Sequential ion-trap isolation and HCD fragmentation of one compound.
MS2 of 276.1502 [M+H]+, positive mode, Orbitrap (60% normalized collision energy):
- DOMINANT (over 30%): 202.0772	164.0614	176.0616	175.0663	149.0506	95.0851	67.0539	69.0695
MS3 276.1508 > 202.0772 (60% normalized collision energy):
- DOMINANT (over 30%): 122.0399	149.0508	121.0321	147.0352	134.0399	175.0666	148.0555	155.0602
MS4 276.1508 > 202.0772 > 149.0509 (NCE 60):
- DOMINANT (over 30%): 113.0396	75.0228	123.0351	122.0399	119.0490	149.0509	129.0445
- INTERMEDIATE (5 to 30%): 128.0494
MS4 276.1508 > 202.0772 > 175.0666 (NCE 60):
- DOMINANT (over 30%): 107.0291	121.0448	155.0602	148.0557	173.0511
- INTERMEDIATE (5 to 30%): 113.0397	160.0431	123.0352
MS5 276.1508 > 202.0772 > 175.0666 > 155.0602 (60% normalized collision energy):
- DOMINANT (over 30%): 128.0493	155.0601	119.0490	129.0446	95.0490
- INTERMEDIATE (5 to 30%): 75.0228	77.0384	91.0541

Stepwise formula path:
C15H19FN3O+ -(C4H10O)-> C11H9FN3+ -(C3H3N)-> C8H6FN2+
C15H19FN3O+ -(C4H10O)-> C11H9FN3+ -(CHN)-> C10H8FN2+ -(FH)-> C10H7N2+
Formula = C15H18FN3O
Smiles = CC1(C)CCC(CNc2ncnc3ccc(F)cc23)O1
Name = N-[(5,5-dimethyloxolan-2-yl)methyl]-6-fluoroquinazolin-4-amine
